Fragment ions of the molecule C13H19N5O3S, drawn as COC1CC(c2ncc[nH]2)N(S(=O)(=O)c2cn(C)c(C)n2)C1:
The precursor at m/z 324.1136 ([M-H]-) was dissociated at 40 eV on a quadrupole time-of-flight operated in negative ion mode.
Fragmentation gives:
Abundant (>30%): 95.062 / 105.046 / 159.023. Less abundant (5-30%): 107.062 / 174.035. Low abundance (<5%): 63.963 / 133.063.
Ion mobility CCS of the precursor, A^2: 170.4
